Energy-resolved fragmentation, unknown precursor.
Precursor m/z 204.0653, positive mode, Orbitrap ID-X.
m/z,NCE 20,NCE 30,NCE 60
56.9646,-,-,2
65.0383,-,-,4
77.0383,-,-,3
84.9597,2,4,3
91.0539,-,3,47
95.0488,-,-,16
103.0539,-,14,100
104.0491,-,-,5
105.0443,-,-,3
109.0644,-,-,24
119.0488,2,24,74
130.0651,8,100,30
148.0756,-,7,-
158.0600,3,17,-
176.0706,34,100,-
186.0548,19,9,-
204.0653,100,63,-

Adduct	[M+H]+
Fragments	186.0548 C11H8NO2+; 176.0706 C10H10NO2+; 158.0600 C10H8NO+; 130.0651 C9H8N+; 91.0539 C7H7+
Formula	C11H9NO3
Smiles	Cc1ccc(-c2ocnc2C(=O)O)cc1
